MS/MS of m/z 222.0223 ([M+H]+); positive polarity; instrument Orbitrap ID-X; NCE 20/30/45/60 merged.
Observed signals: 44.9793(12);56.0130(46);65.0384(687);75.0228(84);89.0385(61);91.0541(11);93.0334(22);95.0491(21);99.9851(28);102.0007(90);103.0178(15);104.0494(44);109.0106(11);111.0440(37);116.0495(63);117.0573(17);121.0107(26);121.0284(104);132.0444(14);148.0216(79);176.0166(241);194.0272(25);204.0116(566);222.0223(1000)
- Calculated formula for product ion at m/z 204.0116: C10H6NO2S+
- Predicted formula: C10H7NO3S
- Functional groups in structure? carboxylic acid; benzene ring; thiazole
- Structure, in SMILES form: O=C(O)c1cccc(Oc2nccs2)c1
- What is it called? 3-(1,3-thiazol-2-yloxy)benzoic acid
